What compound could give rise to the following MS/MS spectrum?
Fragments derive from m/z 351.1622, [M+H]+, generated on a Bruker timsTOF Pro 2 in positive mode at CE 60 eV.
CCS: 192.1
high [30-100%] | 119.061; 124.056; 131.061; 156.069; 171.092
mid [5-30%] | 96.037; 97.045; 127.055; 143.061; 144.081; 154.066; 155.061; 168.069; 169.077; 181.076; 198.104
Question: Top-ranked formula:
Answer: C20H19FN4O
Question: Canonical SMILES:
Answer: C1CC(c2c[nH]c3ncccc23)=CCN1C(=O)N(C)c1ccc(F)cc1
